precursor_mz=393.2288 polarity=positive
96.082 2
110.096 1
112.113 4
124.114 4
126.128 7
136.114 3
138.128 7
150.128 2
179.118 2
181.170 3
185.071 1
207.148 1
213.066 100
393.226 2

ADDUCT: [M+H]+
CANDIDATE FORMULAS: C23H28N4O2 (+0.8 ppm), C18H26F2N8 (-8.5 ppm), C13H31F3N6O2S (+8.7 ppm); 55 CHNOPSFCl formulas within 10 ppm
FORMULA: C23H28N4O2
SMILES: O=C(Nc1ccnc(Oc2ccccc2)c1)N1CCC2C(CCCN2C2CC2)C1
INSTRUMENT: Bruker timsTOF Pro 2
COLLISION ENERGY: 40 eV
CCS: 204.2
